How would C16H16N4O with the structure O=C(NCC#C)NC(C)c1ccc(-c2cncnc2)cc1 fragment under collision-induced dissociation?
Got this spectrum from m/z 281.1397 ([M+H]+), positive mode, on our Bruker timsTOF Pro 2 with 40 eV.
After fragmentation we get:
peak_mz = np.array([129.0706,156.0691,182.0723,183.0798,183.0926,185.0957,200.1192,211.0751,226.0985])
y = np.array([2,63,17,25,76,32,13,7,100])
